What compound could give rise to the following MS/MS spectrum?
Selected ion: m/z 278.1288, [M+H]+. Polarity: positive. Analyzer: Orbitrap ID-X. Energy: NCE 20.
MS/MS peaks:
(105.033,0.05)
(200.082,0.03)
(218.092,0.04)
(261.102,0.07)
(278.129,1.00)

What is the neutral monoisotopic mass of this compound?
277.1215
Precursor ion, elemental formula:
C17H16N3O+
Which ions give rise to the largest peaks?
261.102 C17H13N2O+, 105.033 C7H5O+
What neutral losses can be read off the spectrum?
H3N (ammonia) to 261.102
Suggest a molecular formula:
C17H15N3O
rdbe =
12
Substructures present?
ketone, benzene ring, imidazole
Molecular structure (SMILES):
Cc1ccc(-n2cnc(N)c2C(=O)c2ccccc2)cc1
